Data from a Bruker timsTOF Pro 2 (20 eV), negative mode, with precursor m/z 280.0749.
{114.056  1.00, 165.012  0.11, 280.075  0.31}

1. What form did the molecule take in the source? [M-H]-
2. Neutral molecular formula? C14H16ClNO3
3. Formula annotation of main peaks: 165.012 C9H6ClO-; 114.056 C5H8NO2-
4. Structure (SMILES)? C(=O)(CCc1ccc(Cl)cc1)N1CCCC1C(=O)O
